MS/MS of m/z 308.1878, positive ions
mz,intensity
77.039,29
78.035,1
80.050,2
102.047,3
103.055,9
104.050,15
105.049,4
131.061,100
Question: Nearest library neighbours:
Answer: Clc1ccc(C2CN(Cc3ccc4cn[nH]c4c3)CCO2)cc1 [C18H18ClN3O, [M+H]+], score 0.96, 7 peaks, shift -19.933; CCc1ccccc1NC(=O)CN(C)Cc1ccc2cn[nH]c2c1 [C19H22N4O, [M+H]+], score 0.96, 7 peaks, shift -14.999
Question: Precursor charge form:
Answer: [M+H]+
Question: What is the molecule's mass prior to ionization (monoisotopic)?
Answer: 307.1797
Question: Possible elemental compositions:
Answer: C18H21N5 (+2.7 ppm), C14H29NO4S (-3.9 ppm), C15H25N5S (-8.3 ppm), C16H31Cl2N (-9.2 ppm); 16 CHNOPSFCl formulas within 10 ppm
Question: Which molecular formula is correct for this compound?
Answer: C18H21N5
Question: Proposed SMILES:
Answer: c1cc(CN2CCN(Cc3ccncc3)CC2)c2[nH]ncc2c1
Question: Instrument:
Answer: Bruker timsTOF Pro 2
Question: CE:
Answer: 60 eV
Question: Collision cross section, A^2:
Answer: 177.6
